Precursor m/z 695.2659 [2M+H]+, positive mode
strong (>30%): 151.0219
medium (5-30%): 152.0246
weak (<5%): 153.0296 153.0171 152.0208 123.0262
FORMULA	C17H21N3O3S
SMILES	CSc1ccc(C(=O)N2CCOCC2c2noc(C(C)C)n2)cc1
NAME	4-[4-(methylsulfanyl)benzoyl]-3-[5-(propan-2-yl)-1,2,4-oxadiazol-3-yl]morpholine
INSTRUMENT	Bruker timsTOF Pro 2
COLLISION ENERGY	60 eV
CCS	266.4
